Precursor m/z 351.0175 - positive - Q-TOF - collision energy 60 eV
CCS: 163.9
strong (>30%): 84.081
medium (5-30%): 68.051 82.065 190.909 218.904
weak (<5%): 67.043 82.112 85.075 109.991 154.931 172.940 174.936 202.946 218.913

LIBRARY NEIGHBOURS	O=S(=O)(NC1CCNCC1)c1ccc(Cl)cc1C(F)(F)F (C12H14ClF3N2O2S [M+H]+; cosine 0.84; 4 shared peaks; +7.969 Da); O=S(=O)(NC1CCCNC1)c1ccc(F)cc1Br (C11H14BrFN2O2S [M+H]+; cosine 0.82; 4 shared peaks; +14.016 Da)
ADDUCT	[M+H]+
FORMULA	C12H16BrFN2O2S
FRAGMENTS	84.081 C5H10N+, 82.065 C5H8N+, 68.051 C4H6N+, 67.043 C4H5N+
DIAGNOSTIC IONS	84.081 = tetrahydropyridinium (piperidine type)
SMILES	CN(C1CCNCC1)S(=O)(=O)c1cc(F)ccc1Br
